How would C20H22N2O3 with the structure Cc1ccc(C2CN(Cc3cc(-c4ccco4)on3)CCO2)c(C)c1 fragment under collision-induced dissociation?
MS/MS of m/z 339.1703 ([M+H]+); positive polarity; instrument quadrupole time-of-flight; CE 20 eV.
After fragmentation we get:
+ <5%	135.045, 176.071 [C10H10NO2+], 185.097 [C13H13O+], 191.130 [C12H17NO+], 192.137 [C12H18NO+], 204.139 [C13H18NO+], 206.082 [C11H12NO3+]
++ 5-30%	112.076, 119.086 [C9H11+], 190.123 [C12H16NO+], 191.082 [C10H11N2O2+], 208.097, 243.149 [C15H19N2O+], 266.118, 268.134
+++ >30%	339.171 [C20H23N2O3+]
CCS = 188.4
